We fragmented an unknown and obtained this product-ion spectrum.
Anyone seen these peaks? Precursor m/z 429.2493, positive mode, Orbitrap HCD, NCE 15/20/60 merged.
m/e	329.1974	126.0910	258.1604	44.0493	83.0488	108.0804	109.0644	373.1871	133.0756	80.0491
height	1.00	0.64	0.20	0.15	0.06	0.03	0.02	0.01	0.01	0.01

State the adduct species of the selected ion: [M+H]+. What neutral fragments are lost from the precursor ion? C5H8O2 (C5H8O2 (Boc group as isobutene + CO2)) to 329.1974. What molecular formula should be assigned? C23H32N4O4. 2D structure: Cc1ccccc1-c1noc(CC2CCCN(C(=O)C(C)NC(=O)OC(C)(C)C)C2)n1.
